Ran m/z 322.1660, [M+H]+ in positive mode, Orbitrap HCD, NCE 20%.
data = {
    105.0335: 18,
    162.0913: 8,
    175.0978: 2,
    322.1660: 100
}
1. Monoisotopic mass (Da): 321.1590
2. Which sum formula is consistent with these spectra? C18H19N5O
3. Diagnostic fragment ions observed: 105.0335 = benzoyl
4. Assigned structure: c1ccc(C(=O)N2CCCN(c3ncnc4[nH]ccc34)CC2)cc1
